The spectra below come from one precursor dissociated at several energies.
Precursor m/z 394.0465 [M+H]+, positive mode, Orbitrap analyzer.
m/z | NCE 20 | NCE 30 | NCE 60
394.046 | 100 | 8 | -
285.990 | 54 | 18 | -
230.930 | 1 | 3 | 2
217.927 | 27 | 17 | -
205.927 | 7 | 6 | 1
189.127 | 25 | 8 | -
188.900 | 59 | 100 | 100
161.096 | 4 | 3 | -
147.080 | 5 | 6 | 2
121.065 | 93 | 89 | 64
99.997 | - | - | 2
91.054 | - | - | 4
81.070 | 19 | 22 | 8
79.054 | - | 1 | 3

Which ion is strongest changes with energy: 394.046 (C18H21BrNO2S+) at the low end, 188.900 (C5H2BrOS+) at the high end.
What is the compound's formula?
C18H20BrNO2S
Please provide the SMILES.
COc1ccc(C2CCCCN(C(=O)c3cc(Br)cs3)C2)cc1
